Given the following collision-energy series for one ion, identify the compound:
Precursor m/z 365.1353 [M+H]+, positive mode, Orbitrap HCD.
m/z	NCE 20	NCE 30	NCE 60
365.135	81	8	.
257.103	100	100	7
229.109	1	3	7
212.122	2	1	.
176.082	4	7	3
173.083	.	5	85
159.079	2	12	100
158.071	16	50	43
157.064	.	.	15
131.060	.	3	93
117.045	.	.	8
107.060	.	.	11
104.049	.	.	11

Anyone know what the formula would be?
C18H16N6O3
Predicted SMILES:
O=C(CCc1nc(-c2ccco2)no1)NCc1ccnc(-n2ccnc2)c1
